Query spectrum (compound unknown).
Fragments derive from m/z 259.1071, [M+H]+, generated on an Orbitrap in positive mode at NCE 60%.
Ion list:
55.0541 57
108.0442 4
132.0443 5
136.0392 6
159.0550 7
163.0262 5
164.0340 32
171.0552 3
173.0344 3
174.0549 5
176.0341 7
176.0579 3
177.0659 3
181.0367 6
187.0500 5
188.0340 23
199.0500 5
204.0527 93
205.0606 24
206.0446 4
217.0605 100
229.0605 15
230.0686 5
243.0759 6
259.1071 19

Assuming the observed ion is [M+H]+, M is 259.1071 - 1.0073 = 258.0998 Da.
The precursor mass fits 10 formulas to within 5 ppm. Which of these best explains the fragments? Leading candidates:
C11H18ClF3O 0.0 ppm, 38%
C12H16F2N2S -1.6 ppm, 86%
C14H14N2O3 -2.4 ppm, 98%
C6H16ClFN6O2 -3.5 ppm, 85%
C7H11FN8O2 +3.6 ppm, 25%
Unlike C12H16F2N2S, C14H14N2O3 can explain m/z 159.0550, namely as C9H7N2O+.
Fragment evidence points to C14H14N2O3; deviation -2.4 ppm, 9 rings plus double bonds.
Key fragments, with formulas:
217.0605 C11H9N2O3+, loss of C3H6
205.0606 C10H9N2O3+, loss of C4H6
204.0527 C10H8N2O3+, loss of C4H7
188.0340 C10H6NO3+, loss of C4H9N
55.0541 C4H7+, loss of C10H8N2O3
What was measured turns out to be O=C(O)c1ccc2c(=O)n3c(nc2c1)CCCCC3, i.e. C14H14N2O3.
